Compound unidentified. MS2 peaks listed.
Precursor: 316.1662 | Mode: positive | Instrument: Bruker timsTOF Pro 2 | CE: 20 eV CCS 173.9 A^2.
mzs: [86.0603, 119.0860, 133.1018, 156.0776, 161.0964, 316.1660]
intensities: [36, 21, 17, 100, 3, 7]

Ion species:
[M+H]+
MONOISOTOPIC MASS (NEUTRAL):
315.1583
Which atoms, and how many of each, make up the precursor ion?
C17H22N3O3+
Composition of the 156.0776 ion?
C6H10N3O2+
For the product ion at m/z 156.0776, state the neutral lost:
C11H12O
Determine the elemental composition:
C17H21N3O3
Structure, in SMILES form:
CCc1ccc(CCC(=O)N2CCOCC2c2ncon2)cc1
